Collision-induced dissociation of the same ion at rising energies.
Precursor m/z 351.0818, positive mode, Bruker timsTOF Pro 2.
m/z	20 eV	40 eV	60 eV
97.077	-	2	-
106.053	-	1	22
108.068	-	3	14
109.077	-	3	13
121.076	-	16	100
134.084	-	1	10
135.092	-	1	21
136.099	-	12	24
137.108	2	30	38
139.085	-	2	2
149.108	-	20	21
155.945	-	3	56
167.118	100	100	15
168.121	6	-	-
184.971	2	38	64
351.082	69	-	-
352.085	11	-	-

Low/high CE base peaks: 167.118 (C9H15N2O+) / 121.076 (C7H9N2+).
Adduct	[M+H]+
Fragments	184.971 C6H6BrN2+, 167.118 C9H15N2O+, 155.945 C5H3BrN+, 149.108 C9H13N2+, 137.108 C8H13N2+, 136.099 C8H12N2+, 135.092 C8H11N2+, 134.084 C8H10N2+
Formula	C15H19BrN4O
Smiles	CCn1ccnc1C1OCCC1CNc1cncc(Br)c1
Name	5-bromo-N-{[(2R,3S)-2-(1-ethyl-1H-imidazol-2-yl)oxolan-3-yl]methyl}pyridin-3-amine
